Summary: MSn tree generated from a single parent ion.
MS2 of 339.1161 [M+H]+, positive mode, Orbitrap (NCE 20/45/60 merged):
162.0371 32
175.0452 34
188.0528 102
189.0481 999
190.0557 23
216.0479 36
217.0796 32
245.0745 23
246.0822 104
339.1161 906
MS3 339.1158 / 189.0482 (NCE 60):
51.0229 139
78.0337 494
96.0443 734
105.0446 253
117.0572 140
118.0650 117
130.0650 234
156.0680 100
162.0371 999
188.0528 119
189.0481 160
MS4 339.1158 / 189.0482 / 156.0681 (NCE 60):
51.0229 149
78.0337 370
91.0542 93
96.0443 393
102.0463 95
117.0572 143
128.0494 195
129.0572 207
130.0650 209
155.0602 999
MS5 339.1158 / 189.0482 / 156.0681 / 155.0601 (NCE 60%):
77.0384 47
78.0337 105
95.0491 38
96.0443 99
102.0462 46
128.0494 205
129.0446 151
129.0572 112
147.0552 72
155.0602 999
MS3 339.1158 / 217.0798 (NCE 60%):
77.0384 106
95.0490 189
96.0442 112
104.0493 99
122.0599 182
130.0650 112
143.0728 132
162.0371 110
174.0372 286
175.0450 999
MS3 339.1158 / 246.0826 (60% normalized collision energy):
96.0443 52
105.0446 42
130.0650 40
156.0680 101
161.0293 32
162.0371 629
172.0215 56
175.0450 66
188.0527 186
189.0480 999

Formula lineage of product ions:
C19H19N2O2S+, minus C9H10O2 gives C10H9N2S+, minus HS gives C10H8N2+, minus H gives C10H7N2+
C19H19N2O2S+, minus C7H6O2 gives C12H13N2S+
C19H19N2O2S+, minus C6H5O gives C13H14N2OS+
Molecular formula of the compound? C19H18N2O2S. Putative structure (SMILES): CC(Oc1ccccc1)C(=O)NCc1ccnc(-c2ccsc2)c1.
